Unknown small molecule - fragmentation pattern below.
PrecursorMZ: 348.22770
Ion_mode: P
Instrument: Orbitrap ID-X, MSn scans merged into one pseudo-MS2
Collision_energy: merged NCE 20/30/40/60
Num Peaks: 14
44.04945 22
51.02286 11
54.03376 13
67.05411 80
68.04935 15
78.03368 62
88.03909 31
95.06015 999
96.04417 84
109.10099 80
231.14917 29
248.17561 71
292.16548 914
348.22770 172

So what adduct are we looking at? [M+H]+
What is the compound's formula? C19H29N3O3
Proposed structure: CC(NC(=O)OC(C)(C)C)C1CCC(C(=O)Nc2ccncc2)CC1
